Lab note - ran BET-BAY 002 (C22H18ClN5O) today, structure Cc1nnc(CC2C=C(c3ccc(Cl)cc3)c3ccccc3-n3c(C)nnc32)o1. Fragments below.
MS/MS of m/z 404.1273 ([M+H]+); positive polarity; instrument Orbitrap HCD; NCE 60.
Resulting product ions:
major (> 30 %): [171.0793 307.0878]
moderate (5–30 %): [72.0443 74.0964 100.0757 194.9999 202.0780 [C16H10+] 238.0423 265.0531 278.0736 306.0800 [C18H13ClN3+] 320.0953 [C19H15ClN3+]]
